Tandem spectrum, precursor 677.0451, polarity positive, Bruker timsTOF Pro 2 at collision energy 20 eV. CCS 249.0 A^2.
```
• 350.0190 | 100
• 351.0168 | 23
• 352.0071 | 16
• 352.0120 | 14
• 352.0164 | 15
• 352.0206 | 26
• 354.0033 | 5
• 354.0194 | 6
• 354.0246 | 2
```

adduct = [2M+Na]+
formula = C12H11Cl2N5O2
